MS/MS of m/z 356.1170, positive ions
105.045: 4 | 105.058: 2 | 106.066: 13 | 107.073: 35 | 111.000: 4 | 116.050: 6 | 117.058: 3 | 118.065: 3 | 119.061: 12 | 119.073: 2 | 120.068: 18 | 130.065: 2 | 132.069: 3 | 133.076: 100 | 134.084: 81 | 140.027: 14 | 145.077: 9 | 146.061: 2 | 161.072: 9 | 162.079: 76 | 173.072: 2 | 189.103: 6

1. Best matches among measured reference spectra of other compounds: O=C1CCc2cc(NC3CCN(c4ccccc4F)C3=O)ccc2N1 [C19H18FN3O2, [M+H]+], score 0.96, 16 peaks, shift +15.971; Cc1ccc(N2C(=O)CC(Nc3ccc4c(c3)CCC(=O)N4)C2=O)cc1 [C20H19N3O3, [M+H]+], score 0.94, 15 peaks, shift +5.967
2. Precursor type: [M+H]+
3. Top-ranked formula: C19H18ClN3O2
4. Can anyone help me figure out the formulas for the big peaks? 140.027 C7H7ClN+; 134.084 C8H10N2+; 133.076 C8H9N2+; 120.068 C7H8N2+; 107.073 C7H9N+
5. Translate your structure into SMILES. O=C1CCc2cc(NC3CCN(c4cccc(Cl)c4)C3=O)ccc2N1
6. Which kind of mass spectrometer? Bruker timsTOF Pro 2
7. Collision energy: 60 eV
8. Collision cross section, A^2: 194.3
